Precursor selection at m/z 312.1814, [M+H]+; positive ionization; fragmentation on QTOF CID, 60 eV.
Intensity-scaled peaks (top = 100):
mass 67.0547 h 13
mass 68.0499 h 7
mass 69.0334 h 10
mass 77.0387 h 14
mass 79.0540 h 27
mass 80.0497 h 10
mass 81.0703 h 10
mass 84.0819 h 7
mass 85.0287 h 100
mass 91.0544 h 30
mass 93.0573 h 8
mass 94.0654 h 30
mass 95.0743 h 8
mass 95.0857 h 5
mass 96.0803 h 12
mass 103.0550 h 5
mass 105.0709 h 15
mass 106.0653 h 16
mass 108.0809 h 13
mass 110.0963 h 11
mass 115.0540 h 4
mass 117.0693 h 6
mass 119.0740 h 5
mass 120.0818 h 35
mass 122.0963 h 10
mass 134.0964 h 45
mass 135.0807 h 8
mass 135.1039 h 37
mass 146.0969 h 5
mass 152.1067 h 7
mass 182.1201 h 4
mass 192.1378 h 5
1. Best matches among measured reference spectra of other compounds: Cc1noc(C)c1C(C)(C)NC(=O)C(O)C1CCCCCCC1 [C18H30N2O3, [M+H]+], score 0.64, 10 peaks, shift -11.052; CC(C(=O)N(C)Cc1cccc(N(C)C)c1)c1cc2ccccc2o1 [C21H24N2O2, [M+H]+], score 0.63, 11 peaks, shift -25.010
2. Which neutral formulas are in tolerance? C9H25N7O3S (+0.5 ppm), C16H25NO5 (+2.7 ppm), C14H22FN5O2 (-5.2 ppm); 18 CHNOPSFCl formulas within 10 ppm
3. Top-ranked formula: C16H25NO5
4. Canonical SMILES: CCOC1CC1C(=O)N1CCC(C2OCCC2C(=O)O)CC1
5. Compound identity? (2S)-2-[1-(2-ethoxycyclopropanecarbonyl)piperidin-4-yl]oxolane-3-carboxylic acid
